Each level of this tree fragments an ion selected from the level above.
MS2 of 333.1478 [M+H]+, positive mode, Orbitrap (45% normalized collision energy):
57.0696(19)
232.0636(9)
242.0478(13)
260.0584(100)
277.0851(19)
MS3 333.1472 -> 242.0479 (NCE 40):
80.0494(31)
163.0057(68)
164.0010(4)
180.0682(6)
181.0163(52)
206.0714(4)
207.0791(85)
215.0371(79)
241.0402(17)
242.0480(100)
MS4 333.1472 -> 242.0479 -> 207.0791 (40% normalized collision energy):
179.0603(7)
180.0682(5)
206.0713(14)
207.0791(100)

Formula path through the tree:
C17H22ClN4O+ -(C4H13NO)-> C13H9ClN3+ -(Cl)-> C13H9N3+
Formula	C17H21ClN4O
Name	N-tert-butyl-1-(6-chloroquinoxalin-2-yl)pyrrolidine-3-carboxamide
Smiles	CC(C)(C)NC(=O)C1CCN(c2cnc3cc(Cl)ccc3n2)C1
